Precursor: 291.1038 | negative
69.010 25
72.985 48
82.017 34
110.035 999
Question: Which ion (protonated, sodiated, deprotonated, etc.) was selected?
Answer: [M-H]-
Question: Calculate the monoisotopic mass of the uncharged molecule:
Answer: 292.1106
Question: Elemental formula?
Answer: C12H16N6OS
Question: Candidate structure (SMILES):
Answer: Cc1cnn(C2CN(CC(=O)Nc3nnc(C)s3)C2)c1
Question: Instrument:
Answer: Bruker timsTOF Pro 2
Question: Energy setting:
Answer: 60 eV
Question: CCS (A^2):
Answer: 167.1
